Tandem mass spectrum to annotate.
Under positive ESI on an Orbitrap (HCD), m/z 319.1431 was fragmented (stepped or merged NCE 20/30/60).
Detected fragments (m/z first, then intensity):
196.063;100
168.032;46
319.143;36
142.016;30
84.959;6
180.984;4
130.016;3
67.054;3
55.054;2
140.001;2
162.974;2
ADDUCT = [M+H]+
NEUTRAL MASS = 318.1360
PRECURSOR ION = C15H20ClN6+
FRAGMENTS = 196.063 C9H11ClN3+; 168.032 C7H7ClN3+; 142.016 C5H5ClN3+
FORMULA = C15H19ClN6
SMILES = n1cc(C)cnc1N(C)C1CCCN(c2ncc(Cl)cn2)C1
